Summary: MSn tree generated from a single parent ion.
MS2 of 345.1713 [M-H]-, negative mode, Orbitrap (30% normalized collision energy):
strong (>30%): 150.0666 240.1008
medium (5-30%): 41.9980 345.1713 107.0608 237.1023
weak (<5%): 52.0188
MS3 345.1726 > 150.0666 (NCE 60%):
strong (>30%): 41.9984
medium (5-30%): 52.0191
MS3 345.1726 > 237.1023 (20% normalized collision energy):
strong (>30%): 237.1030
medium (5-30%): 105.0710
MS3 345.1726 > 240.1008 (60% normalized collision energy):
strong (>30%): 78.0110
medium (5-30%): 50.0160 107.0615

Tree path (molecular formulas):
C21H21N4O- -(C14H13N)-> C7H8N3O-
C21H21N4O- -(C6H8N2)-> C15H13N2O-
C21H21N4O- -(C8H9)-> C13H12N4O-
Deduce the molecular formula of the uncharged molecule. C21H22N4O
Can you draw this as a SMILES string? Cc1ccc(CC(NC(=O)c2n[nH]c3c2CCC3)c2ccccn2)cc1
